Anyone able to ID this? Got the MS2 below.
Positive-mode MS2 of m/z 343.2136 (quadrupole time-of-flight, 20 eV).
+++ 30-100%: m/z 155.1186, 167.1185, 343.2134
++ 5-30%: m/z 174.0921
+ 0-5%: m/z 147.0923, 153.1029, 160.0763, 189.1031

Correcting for [M+H]+, the parent compound comes out at 343.2136 - 1.0073 = 342.2063 Da.
10 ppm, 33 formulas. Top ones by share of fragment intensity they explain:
C16H27FN4O3 -1.2 ppm, 93%
C19H26N4O2 +2.2 ppm, 100%
C17H31N2O3P -2.6 ppm, 93%
C12H23FN10O +6.7 ppm, 100%
Parsimony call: C19H26N4O2 (+2.2 ppm, RDBE 9) beats C12H23FN10O, which covers the fragments equally but needs more heteroatom kinds.
MS2 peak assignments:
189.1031 C11H13N2O+, loss of C8H14N2O
174.0921 C11H12NO+, loss of C8H15N3O
167.1185 C9H15N2O+, loss of C10H12N2O
160.0763 C10H10NO+, loss of C9H17N3O
155.1186 C8H15N2O+, loss of C11H12N2O
Confirmed: COc1c(CNC2CC(=O)N(c3ccccc3)C2)c(C(C)C)nn1C (C19H26N4O2).
